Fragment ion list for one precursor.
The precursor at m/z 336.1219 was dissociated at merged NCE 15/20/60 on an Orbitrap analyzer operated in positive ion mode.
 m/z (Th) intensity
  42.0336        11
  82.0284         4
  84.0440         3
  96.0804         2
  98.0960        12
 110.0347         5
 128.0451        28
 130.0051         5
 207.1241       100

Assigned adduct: [M+H]+. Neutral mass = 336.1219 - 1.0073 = 335.1146 Da.
With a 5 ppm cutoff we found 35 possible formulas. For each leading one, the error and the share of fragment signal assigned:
C14H18N5O3P -0.3 ppm, 100%
C15H18ClN5O2 -0.8 ppm, 100%
C13H14FN7O3 +1.2 ppm, 100%
C10H15F2N7O4 -2.2 ppm, 100%
Tie-break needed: C15H18ClN5O2 = C14H18N5O3P on fragment coverage. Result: C15H18ClN5O2 (-0.8 ppm, RDBE 9).
Major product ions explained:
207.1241 C10H15N4O+, loss of C5H4ClNO
130.0051 C5H5ClNO+, loss of C10H14N4O
110.0347 C4H4N3O+, loss of C11H15ClN2O
98.0960 C6H12N+, loss of C9H7ClN4O2
42.0336 C2H4N+, loss of C13H15ClN4O2
Fragmentation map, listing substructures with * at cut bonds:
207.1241 *CC1CCN(C(=O)c2cn(C)nn2)CC1
130.0051 *Oc1ccncc1Cl
110.0347 *C(=O)c1cn(C)nn1
98.0960 *CC1CCN(*)CC1
So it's Cn1cc(C(=O)N2CCC(COc3ccncc3Cl)CC2)nn1, which fits C15H18ClN5O2.
